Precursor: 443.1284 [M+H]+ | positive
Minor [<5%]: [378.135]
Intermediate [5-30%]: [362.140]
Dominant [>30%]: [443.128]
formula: C23H18N6O2S
fragments: 362.140 C23H16N5+
smiles: NS(=O)(=O)c1ccc(Nc2nc(-c3cccc(-c4ccccc4)c3)c3[nH]cnc3n2)cc1
name: CDK2 inhibitor 73
instrument: Orbitrap ID-X
collision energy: 20% (normalized)
